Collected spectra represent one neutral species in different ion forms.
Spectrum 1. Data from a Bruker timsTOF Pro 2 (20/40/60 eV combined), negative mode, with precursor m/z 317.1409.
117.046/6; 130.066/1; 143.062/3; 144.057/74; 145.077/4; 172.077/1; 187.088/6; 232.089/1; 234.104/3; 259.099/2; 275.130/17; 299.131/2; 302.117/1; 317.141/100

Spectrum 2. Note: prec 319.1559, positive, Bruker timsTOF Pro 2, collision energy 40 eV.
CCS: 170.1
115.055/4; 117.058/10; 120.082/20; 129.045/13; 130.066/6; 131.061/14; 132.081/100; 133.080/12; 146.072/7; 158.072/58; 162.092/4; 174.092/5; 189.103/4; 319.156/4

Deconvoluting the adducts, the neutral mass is 318.1482 from 317.1409 as [M-H]-; 318.1486 from 319.1559 as [M+H]+.
Question: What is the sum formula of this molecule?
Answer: C19H18N4O
Question: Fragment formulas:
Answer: from the [M+H]+ precursor, 158.072 C9H8N3+, 132.081 C9H10N+, 131.061 C8H7N2+, 129.045 C8H5N2+, 120.082 C8H10N+
Question: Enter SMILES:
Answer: CC(=O)Nc1cccc2c1CCN(c1cnc3ccccc3n1)C2
Question: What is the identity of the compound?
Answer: N-[2-(quinoxalin-2-yl)-1,2,3,4-tetrahydroisoquinolin-5-yl]acetamide
